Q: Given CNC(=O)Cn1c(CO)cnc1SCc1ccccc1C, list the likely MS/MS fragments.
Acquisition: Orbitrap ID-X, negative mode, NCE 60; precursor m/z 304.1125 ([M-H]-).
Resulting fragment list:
strong (>30%): 57.975 138.996 [C5H3N2OS-] 111.001 [C4H3N2S-]
medium (5-30%): 170.038 [C6H8N3OS-] 166.991 [C6H3N2O2S-] 98.006 198.032 141.012 [C5H5N2OS-] 126.996 [C4H3N2OS-] 112.009 [C4H4N2S-] 81.045 [C4H5N2-] 136.051 [C6H6N3O-] 182.038 113.017 [C4H5N2S-] 121.027 67.029 [C3H3N2-]
weak (<5%): 96.998 164.045 152.004 [C6H4N2OS-] 55.030
